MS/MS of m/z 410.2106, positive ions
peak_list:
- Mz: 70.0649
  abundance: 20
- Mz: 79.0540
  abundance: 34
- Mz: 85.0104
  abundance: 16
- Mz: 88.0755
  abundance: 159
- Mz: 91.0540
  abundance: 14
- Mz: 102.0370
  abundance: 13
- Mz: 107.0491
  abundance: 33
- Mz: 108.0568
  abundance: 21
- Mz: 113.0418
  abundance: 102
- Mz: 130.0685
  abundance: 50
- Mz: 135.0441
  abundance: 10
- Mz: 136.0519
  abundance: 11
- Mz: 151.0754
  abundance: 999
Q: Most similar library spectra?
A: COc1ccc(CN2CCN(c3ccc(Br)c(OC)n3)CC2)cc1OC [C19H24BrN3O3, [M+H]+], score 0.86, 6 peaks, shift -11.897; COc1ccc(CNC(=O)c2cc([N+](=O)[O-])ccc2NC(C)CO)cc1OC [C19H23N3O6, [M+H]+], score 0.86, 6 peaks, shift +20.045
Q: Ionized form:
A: [M+H]+
Q: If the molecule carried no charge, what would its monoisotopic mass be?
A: 409.2035
Q: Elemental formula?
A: C20H31N3O4S
Q: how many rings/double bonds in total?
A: 7
Q: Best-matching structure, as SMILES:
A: COc1ccc(CNC(=O)NCC2(N3CCOCC3)CCSCC2)cc1OC
Q: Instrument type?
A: Orbitrap ID-X
Q: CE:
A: 60% (normalized)
